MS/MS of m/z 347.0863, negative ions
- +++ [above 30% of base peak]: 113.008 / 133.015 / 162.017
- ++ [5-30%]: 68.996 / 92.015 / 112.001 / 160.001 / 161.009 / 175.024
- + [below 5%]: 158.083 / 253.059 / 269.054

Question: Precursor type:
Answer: [M-H]-
Question: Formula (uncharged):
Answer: C14H15F3N2O5
Question: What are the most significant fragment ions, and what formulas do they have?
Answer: 162.017 C6H3F3NO-, 161.009 C6H2F3NO-, 113.008 C5HF2N-, 112.001 C5F2N-, 92.015 C5H2NO-
Question: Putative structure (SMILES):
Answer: COCC1(C(=O)O)CCCN1C(=O)c1ccc(C(F)(F)F)[nH]c1=O
Question: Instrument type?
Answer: Bruker timsTOF Pro 2
Question: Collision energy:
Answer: 60 eV
Question: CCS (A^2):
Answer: 170.3
